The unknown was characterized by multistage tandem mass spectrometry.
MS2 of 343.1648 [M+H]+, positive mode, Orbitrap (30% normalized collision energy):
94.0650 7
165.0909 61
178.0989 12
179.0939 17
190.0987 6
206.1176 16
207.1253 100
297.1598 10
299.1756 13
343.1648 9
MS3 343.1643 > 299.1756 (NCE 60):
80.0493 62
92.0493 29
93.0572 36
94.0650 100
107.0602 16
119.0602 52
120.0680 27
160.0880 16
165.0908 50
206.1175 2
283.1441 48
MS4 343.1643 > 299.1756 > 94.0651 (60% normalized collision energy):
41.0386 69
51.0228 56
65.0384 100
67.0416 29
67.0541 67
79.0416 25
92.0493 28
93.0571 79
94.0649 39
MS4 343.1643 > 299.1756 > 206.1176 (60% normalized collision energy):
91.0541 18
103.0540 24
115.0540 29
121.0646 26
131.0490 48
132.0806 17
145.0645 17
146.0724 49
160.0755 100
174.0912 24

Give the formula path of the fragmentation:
C19H23N2O4+ -(CO2)-> C18H23N2O2+ -(C12H15NO2)-> C6H8N+
C19H23N2O4+ -(CO2)-> C18H23N2O2+ -(C6H7N)-> C12H16NO2+
Formula	C19H22N2O4
Smiles	COc1cc2c(cc1OC)CCN(C(C(=O)O)c1cccnc1)CC2
Name	2-(7,8-dimethoxy-2,3,4,5-tetrahydro-1H-3-benzazepin-3-yl)-2-(pyridin-3-yl)acetic acid
